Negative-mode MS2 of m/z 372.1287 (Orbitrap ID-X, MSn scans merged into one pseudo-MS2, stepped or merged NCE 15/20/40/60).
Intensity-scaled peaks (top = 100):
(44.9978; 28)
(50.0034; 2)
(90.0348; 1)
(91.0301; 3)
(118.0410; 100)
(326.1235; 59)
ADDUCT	[M+HCOO]-
NEUTRAL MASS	327.1307
NEUTRAL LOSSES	CH2O2 (formic acid from the adduct) to 326.1235
FORMULA	C14H16F3N5O
SMILES	C1(NC(=O)c2cnn3ccncc23)CCN(CC(F)(F)F)CC1
NAME	N-[1-(2,2,2-trifluoroethyl)piperidin-4-yl]pyrazolo[1,5-a]pyrazine-3-carboxamide
